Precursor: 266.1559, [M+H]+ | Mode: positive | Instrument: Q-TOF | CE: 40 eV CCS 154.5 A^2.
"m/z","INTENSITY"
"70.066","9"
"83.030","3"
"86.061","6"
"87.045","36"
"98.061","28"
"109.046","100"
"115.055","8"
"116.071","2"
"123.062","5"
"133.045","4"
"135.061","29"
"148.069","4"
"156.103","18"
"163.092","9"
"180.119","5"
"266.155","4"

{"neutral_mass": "265.1478", "fragments": "135.061 C9H8F+, 109.046 C7H6F+, 87.045 C4H7O2+", "diagnostic_ions": "109.046 = fluorobenzyl; 70.066 = pyrrolinium (proline/pyrrolidine immonium)", "formula": "C15H20FNO2", "smiles": "O=C(O)CCCN1CCCC1Cc1cccc(F)c1"}
